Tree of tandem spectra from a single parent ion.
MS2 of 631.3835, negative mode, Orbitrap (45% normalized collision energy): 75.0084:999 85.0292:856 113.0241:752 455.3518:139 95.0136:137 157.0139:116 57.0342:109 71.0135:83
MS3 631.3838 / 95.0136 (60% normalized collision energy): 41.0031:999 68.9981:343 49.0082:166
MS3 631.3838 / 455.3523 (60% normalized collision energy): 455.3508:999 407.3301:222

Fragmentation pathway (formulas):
C36H55O9-, minus C31H52O7 gives C5H3O2-
C36H55O9-, minus C6H8O6 gives C30H47O3-
ADDUCT	[M-H]-
FORMULA	C36H56O9
CLASS	Terpene glycosides
SMILES	CC1(C)CCC2(C(=O)O)CCC3(C)C(=CCC4C5(C)CCC(OC6OC(C(=O)O)C(O)C(O)C6O)C(C)(C)C5CCC43C)C2C1
NAME	Calenduloside E
